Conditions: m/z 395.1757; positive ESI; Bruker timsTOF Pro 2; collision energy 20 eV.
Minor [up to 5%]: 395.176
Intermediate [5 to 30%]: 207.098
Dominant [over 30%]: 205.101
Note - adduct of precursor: [M+H]+
Candidate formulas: C18H26N4O4S (+2.4 ppm), C13H24F2N8O2S (-6.8 ppm), C18H29ClF2N2OS (+6.9 ppm), C23H26N2O2S (-7.8 ppm); 110 CHNOPSFCl formulas within 10 ppm
Assigned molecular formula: C18H26N4O4S
Molecular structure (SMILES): CCOc1ccccc1-c1noc(CN2CCCCC2CNS(C)(=O)=O)n1
Name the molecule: N-[(1-{[3-(2-ethoxyphenyl)-1,2,4-oxadiazol-5-yl]methyl}piperidin-2-yl)methyl]methanesulfonamide
